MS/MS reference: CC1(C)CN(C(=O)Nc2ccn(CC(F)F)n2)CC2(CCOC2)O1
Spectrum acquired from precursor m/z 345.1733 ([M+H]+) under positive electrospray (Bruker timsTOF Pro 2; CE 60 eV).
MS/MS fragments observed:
Dominant (>30%): 83.050	154.042	174.048. Intermediate (5-30%): 108.082	126.048	134.035	147.061	148.069.
